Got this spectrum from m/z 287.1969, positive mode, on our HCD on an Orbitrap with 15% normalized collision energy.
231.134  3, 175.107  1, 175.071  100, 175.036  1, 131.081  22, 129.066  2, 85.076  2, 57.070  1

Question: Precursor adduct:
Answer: [M+H]+
Question: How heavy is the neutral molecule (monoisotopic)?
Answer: 286.1893
Question: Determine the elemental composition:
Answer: C14H26N2O4
Question: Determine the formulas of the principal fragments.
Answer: 231.134 C10H19N2O4+; 175.071 C6H11N2O4+; 131.081 C5H11N2O2+
Question: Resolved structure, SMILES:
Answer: CC(C)(C)OC(=O)C1CN(C(=O)OC(C)(C)C)CCN1
